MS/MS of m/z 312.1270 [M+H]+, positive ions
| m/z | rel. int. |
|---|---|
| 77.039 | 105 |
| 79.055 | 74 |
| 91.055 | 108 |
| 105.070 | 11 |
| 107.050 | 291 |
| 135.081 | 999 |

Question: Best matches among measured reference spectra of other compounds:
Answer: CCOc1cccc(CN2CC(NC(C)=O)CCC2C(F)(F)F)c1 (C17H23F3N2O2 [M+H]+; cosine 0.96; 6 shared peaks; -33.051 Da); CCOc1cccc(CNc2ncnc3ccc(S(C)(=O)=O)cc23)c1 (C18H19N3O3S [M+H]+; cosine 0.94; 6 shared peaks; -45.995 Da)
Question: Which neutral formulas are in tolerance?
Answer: C15H21NO4S (+1.9 ppm), C11H21NO9 (-6.1 ppm), C19H13N5 (+8.4 ppm); 35 CHNOPSFCl formulas within 10 ppm
Question: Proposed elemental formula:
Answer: C15H21NO4S
Question: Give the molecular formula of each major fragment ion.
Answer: 135.081 C9H11O+; 107.050 C7H7O+; 91.055 C7H7+
Question: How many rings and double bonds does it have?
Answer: 6
Question: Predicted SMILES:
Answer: CCOc1cccc(CNC(=O)C2CCCCS2(=O)=O)c1
Question: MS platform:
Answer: Bruker timsTOF Pro 2
Question: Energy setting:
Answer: stepped 20/40/60 eV
Question: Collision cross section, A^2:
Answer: 174.4
